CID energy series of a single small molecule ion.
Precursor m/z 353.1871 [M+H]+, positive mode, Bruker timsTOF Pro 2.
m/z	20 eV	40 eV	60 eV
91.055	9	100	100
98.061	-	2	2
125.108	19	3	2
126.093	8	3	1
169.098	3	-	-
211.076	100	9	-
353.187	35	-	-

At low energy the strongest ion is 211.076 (C14H11O2+), but at high energy 91.055 (C7H7+) outgrows it.
Question: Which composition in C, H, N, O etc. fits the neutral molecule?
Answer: C21H24N2O3
Question: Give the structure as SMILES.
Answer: c1ccc(COc2ccc(C(=O)NCCCN3CCCC3=O)cc2)cc1
